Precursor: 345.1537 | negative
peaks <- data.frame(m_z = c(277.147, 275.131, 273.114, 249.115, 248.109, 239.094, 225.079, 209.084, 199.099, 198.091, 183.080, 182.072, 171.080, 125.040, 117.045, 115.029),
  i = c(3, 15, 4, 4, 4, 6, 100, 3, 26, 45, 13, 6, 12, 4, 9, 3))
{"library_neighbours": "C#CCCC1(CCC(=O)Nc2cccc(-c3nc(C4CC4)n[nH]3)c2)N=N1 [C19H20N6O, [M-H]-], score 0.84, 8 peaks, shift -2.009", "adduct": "[M-H]-", "neutral_mass": "346.1605", "formula": "C18H20F2N4O", "fragments": "225.079 C12H9N4O-; 199.099 C11H11N4-; 198.091 C13H12NO-", "smiles": "O=C(CC1CCCC1(F)F)Nc1cccc(-c2nc(C3CC3)n[nH]2)c1", "instrument": "Bruker timsTOF Pro 2", "collision_energy": "60 eV", "ccs": "186.2"}
